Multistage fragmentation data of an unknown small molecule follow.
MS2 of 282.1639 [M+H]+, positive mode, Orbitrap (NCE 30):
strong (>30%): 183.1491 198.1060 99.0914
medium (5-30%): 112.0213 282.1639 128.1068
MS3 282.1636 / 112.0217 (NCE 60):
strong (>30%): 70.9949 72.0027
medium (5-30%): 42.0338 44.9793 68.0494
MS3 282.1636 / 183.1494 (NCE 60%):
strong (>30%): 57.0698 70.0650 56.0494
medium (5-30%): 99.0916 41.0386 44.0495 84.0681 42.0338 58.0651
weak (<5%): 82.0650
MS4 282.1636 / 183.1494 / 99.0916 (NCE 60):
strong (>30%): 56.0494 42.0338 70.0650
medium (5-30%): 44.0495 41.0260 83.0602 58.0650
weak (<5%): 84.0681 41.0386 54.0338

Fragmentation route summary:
C14H24N3OS+, minus C9H18N2O gives C5H6NS+
C14H24N3OS+, minus C4H5NS gives C10H19N2O+, minus C5H8O gives C5H11N2+
{"formula": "C14H23N3OS", "smiles": "CCCCC(=O)N1CCN(Cc2nc(C)cs2)CC1"}
